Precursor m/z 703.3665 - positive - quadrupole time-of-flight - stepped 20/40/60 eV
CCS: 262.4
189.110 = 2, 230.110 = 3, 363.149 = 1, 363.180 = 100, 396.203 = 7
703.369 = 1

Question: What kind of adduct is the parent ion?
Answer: [2M+Na]+
Question: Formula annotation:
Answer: C19H24N4O2
Question: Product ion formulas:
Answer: 363.180 C19H24N4NaO2+
